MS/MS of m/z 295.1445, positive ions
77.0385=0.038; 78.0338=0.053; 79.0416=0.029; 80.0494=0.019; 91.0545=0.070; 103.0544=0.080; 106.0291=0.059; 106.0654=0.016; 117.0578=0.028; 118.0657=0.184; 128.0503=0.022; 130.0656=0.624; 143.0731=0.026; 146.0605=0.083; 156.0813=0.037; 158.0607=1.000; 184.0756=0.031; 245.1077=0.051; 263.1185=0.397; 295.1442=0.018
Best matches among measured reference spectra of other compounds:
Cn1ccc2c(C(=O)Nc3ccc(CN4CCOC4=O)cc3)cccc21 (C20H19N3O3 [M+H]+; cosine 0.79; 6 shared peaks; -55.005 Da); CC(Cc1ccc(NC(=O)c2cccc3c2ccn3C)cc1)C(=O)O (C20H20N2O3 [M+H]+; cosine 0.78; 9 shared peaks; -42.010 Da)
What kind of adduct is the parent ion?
[M+H]+
Candidate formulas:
C18H18N2O2 (+1.3 ppm), C13H21F3N2S (-1.8 ppm), C8H19FN8OS (-4.9 ppm), C11H15FN8O (+6.6 ppm); 25 CHNOPSFCl formulas within 10 ppm
Molecular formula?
C18H18N2O2
Structure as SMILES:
COCc1ccccc1NCc1ccc(-c2cccnc2)o1
Identity:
2-(methoxymethyl)-N-{[5-(pyridin-3-yl)furan-2-yl]methyl}aniline
Instrument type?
Bruker timsTOF Pro 2
Collision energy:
stepped 20/40/60 eV
CCS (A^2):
167.6
